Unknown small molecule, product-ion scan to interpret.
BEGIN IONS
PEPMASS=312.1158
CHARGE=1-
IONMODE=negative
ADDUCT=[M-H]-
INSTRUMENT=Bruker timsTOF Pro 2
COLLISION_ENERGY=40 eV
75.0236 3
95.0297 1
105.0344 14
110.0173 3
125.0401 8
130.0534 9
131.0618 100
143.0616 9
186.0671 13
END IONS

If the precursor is [M-H]-, then M = 312.1158 + 1.0073 = 313.1231 Da.
formula_candidates=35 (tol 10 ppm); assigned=C17H16FN3O2; error=+1.3 ppm; rdbe=11
Annotated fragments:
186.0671 C10H8N3O-, loss of C7H7FO
143.0616 C9H7N2-, loss of C8H8FNO2
131.0618 C8H7N2-, loss of C9H8FNO2
130.0534 C8H6N2-, loss of C9H9FNO2
105.0344 C7H5O-, loss of C10H10FN3O
Cleaved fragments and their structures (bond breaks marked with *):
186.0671 *C(=O)NCCc1nc2ccccc2[nH]1
143.0616 *CCc1nc2ccccc2[nH]1
131.0618 *Cc1nc2ccccc2[nH]1
130.0534 *Cc1nc2ccccc2[nH]1
Everything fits COc1ccc(C(=O)NCCc2nc3ccccc3[nH]2)c(F)c1, a C17H16FN3O2 molecule.
Heads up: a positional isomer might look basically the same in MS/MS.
